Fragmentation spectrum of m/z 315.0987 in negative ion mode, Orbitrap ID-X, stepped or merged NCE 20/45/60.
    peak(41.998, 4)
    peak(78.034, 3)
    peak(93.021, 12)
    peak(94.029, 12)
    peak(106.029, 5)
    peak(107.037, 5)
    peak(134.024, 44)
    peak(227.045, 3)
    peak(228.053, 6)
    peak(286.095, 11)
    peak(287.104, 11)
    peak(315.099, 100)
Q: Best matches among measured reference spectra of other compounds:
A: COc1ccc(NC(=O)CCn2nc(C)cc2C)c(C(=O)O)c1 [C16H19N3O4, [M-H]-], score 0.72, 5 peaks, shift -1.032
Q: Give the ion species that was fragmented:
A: [M-H]-
Q: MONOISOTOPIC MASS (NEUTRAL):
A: 316.1059
Q: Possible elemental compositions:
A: C16H16N2O5 (+0.2 ppm), C12H20F3O4P (+2.7 ppm), C11H25ClN2O2S2 (+4.4 ppm); 30 CHNOPSFCl formulas within 5 ppm
Q: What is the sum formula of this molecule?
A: C16H16N2O5
Q: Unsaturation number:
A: 10
Q: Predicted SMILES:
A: COCCOc1cc(C(=O)Nc2ccc3c(c2)OCO3)ccn1
